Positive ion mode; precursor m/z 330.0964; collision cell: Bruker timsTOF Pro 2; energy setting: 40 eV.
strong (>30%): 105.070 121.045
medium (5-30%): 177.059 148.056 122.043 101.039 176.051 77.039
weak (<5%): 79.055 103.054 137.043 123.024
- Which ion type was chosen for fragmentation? [M+H]+
- Formulas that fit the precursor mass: C18H16FNO2S (+1.7 ppm), C7H16ClF4N5O3 (+4.1 ppm), C10H21ClN3O5P (-4.9 ppm), C14H16FNO7 (-5.9 ppm); 66 CHNOPSFCl formulas within 10 ppm
- Composition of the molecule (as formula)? C18H16FNO2S
- Elemental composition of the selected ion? C18H17FNO2S+
- How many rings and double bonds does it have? 11
- Inferred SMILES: Cc1cccc(CS(=O)Cc2coc(-c3ccc(F)cc3)n2)c1
